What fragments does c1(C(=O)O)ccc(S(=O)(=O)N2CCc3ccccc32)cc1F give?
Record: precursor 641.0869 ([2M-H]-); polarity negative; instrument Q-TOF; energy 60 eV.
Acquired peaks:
(94.0226, 13); (157.9845, 100); (212.0885, 3); (276.0499, 91).
CCS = 223.2
